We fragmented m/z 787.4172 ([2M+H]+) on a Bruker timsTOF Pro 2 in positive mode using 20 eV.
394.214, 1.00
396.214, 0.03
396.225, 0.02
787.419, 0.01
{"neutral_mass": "393.2052", "formula": "C23H27N3O3", "precursor_ion": "C46H55N6O6+", "fragments": "394.214 C23H28N3O3+"}
